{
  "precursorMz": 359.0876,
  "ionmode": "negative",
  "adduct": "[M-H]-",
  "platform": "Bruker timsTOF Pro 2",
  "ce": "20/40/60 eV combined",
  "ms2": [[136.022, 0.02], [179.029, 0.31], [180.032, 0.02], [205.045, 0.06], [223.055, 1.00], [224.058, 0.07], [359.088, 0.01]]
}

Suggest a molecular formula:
C18H17FN2O3S
State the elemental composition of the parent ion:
C18H16FN2O3S-
Assign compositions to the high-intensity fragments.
179.029 C8H7N2OS-
Structural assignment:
Cc1sc2nc(C(C)OC(=O)Cc3ccc(F)cc3)[nH]c(=O)c2c1C
